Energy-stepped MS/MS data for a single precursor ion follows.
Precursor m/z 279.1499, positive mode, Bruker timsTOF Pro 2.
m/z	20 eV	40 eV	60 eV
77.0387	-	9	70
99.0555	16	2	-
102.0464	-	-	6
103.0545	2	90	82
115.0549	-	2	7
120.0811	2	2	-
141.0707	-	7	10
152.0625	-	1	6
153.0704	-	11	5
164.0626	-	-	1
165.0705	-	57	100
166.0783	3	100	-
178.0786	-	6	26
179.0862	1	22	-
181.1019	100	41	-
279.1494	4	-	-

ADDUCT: [M+H]+
FRAGMENTS: 181.1019 C14H13+, 179.0862 C14H11+, 178.0786 C14H10+, 103.0545 C8H7+, 99.0555 C4H7N2O+, 77.0387 C6H5+
FORMULA: C18H18N2O
SMILES: C#CCNC(=O)NC(Cc1ccccc1)c1ccccc1
